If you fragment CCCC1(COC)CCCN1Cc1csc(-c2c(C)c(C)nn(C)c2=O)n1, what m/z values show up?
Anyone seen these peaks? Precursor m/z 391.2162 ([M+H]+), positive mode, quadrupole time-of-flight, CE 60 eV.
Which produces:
234.0708 0.11 = C11H12N3OS+
219.0465 0.03
206.0757 0.10 = C10H12N3S+
203.0286 0.03 = C10H7N2OS+
180.0603 0.02 = C8H10N3S+
175.0331 0.03
164.0827 1.00
70.9955 0.02
